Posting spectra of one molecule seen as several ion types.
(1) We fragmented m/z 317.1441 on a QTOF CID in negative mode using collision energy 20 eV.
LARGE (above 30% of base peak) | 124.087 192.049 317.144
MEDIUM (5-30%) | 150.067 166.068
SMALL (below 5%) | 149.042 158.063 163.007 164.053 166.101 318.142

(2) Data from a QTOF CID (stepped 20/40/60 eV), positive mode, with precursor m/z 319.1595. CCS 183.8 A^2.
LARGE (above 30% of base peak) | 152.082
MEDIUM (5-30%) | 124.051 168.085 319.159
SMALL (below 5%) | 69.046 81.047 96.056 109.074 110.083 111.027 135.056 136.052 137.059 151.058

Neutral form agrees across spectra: 318.1514 from 317.1441 as [M-H]-, 318.1522 from 319.1595 as [M+H]+.
Give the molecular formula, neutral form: C16H22N4OS
Key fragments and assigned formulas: from the [M-H]- precursor, 192.049 C10H10NOS-; 166.068 C9H12NS-; 150.067 C7H8N3O-; 149.042 C9H9S-; 124.087 C6H10N3-
2D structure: CCc1nn(C)cc1NC(=O)N1CCc2sccc2C1CC
State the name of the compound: 4-ethyl-N-(3-ethyl-1-methyl-1H-pyrazol-4-yl)-4H,5H,6H,7H-thieno[3,2-c]pyridine-5-carboxamide
